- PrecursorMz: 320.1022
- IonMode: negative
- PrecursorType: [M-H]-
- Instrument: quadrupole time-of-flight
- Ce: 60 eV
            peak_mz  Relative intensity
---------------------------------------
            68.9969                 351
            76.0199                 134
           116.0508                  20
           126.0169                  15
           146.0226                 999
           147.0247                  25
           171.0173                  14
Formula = C16H14F3N3O
Name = N-[(1R,2R)-1-amino-2,3-dihydro-1H-inden-2-yl]-6-(trifluoromethyl)pyridine-3-carboxamide
Smiles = NC1c2ccccc2CC1NC(=O)c1ccc(C(F)(F)F)nc1
